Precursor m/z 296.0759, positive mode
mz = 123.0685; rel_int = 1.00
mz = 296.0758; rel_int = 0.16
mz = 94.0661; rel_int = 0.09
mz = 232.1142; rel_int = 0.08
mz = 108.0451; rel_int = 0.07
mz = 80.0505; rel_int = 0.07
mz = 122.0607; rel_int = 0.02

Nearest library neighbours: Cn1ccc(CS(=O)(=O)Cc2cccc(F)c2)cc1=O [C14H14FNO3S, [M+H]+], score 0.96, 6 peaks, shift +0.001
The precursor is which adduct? [M+H]+
Formula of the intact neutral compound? C14H14FNO3S
Which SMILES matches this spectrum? Cn1ccc(CS(=O)(=O)Cc2ccccc2F)cc1=O
MS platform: Bruker timsTOF Pro 2
Energy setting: stepped 20/40/60 eV
CCS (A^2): 167.0
